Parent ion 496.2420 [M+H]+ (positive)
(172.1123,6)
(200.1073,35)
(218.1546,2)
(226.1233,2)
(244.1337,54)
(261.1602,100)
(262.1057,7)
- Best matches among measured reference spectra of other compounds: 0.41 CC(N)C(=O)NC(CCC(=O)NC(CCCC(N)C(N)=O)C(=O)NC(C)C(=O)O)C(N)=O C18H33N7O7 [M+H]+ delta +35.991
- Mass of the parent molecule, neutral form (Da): 495.2345
- Which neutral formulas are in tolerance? C25H32F3N3O4 (+0.5 ppm), C16H35F2N5O10 (-1.0 ppm), C22H32F2N7O2P (+4.9 ppm); 106 CHNOPSFCl formulas within 5 ppm
- Candidate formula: C25H32F3N3O4
- What's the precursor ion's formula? C25H33F3N3O4+
- Main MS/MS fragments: 262.1057 C12H15F3NO2+; 261.1602 C15H21N2O2+; 244.1337 C15H18NO2+; 200.1073 C13H14NO+; 172.1123 C12H14N+
- Which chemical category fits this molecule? Organoheterocyclic compounds > Indoles and derivatives > Indolecarboxylic acids and derivatives
- Known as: Silodosin
- Structural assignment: c1c(CC(C)NCCOc2ccccc2OCC(F)(F)F)cc(C(N)=O)c2c1CCN2CCCO
- Instrument: Orbitrap ID-X
- Collision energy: 30% (normalized)
